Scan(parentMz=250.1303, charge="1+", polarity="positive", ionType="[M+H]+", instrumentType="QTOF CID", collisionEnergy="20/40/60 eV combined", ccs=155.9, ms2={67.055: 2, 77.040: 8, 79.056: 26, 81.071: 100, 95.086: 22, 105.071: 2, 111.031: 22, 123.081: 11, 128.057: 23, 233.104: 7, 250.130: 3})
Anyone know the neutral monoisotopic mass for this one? 249.1226
Which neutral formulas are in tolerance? C11H15N5O2 (+1.8 ppm), C11H23NOS2 (+3.7 ppm), C10H20ClN3O2 (-5.5 ppm), C6H15F4N5O (+7.0 ppm), C10H19NO6 (+7.2 ppm); 8 CHNOPSFCl formulas within 10 ppm
Formula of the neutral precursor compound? C11H15N5O2
Groups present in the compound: amide
Translate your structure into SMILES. NC(=O)c1[nH]nnc1NC(=O)CC1C=CCCC1
